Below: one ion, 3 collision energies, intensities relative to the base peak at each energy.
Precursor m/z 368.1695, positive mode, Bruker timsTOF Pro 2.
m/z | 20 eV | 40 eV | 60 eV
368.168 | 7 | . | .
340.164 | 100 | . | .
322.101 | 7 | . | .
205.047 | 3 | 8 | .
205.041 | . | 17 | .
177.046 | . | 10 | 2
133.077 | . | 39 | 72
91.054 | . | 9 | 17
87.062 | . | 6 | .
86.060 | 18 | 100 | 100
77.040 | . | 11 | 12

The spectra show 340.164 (C17H23N3NaO3+) as the strongest signal at low energy, with 86.060 (C4H8NO+) taking its place at high energy.
Adduct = [M+Na]+
Fragments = 340.164 C17H23N3NaO3+; 133.077 C8H9N2+; 91.054 C7H7+; 86.060 C4H8NO+; 77.040 C6H5+
Formula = C17H23N5O3
Smiles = o1nc(C2COCCN2C(=O)CCC2(CCC#C)N=N2)nc1C(C)C
Name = 3-[3-(but-3-yn-1-yl)-3H-diazirin-3-yl]-1-{3-[5-(propan-2-yl)-1,2,4-oxadiazol-3-yl]morpholin-4-yl}propan-1-one
